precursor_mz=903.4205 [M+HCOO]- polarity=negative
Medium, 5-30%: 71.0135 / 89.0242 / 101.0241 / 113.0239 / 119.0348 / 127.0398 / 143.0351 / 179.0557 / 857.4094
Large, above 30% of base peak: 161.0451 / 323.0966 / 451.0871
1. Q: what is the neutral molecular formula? C42H66O18
2. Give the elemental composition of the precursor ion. C43H67O20-
3. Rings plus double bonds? 10
4. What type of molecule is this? Steroids and steroid derivatives / Steroid lactones
5. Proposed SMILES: COC1CC(OC2CCC3(C)C(CCC4C3CCC3(C)C(C5=CC(=O)OC5)C(O)CC43O)C2)OC(C)C1OC1OC(COC2OC(CO)C(O)C(O)C2O)C(O)C(O)C1O
6. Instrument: Orbitrap ID-X
7. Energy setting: NCE 20
